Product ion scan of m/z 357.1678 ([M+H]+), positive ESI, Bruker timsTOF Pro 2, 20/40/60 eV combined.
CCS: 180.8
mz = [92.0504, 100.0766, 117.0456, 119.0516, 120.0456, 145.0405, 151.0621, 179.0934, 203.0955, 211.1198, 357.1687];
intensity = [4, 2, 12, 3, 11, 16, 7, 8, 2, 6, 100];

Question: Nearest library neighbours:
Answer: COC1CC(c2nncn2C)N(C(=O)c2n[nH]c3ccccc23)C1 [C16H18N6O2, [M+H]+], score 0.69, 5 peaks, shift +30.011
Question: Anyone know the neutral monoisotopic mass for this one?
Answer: 356.1597
Question: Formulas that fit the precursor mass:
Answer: C17H20N6O3 (+2.3 ppm), C13H28N2O7S (-3.4 ppm), C14H24ClF3N4O (+4.1 ppm); 66 CHNOPSFCl formulas within 10 ppm
Question: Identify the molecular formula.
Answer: C17H20N6O3
Question: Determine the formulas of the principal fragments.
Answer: 211.1198 C9H15N4O2+, 179.0934 C8H11N4O+, 151.0621 C6H7N4O+, 145.0405 C8H5N2O+, 117.0456 C7H5N2+
Question: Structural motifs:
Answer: amide; methoxy; pyridine; pyrrolidine; imidazole
Question: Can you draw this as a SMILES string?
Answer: CCn1c(C2CC(OC)CN2C(=O)c2ccc3cncn3c2)n[nH]c1=O
